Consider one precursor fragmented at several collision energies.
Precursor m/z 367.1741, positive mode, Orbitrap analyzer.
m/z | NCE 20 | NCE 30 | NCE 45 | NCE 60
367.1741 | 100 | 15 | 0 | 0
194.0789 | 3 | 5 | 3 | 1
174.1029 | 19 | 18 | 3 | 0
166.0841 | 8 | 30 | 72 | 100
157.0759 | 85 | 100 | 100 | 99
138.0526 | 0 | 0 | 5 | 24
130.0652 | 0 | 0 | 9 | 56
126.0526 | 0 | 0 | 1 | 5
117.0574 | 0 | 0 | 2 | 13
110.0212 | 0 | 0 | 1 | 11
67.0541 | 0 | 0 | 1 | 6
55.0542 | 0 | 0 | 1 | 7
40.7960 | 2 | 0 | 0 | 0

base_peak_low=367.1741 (C18H22F3N4O+); base_peak_high=166.0841 (C7H11F3N+)
Adduct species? [M+H]+
Peak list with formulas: 174.1029 C10H12N3+; 166.0841 C7H11F3N+; 157.0759 C10H9N2+; 138.0526 C5H7F3N+; 130.0652 C9H8N+; 110.0212 C3H3F3N+
Elemental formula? C18H21F3N4O
What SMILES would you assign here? O=C(NCc1ccccc1-n1cccn1)C1CCCN(CC(F)(F)F)C1
